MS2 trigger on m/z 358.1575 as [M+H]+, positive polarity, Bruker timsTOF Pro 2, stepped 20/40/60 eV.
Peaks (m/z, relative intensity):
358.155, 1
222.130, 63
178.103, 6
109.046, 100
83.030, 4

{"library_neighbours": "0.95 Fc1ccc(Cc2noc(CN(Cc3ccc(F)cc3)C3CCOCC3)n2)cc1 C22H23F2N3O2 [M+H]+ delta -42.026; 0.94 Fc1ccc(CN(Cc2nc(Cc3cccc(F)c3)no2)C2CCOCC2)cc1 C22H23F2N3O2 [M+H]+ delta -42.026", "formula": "C19H20FN3O3", "diagnostic_ions": "109.046 = fluorobenzyl", "rdbe": "11", "groups": "tertiary amine; benzene ring; furan; aryl fluoride", "smiles": "Fc1ccc(CN(Cc2nc(-c3ccoc3)no2)C2CCOCC2)cc1"}
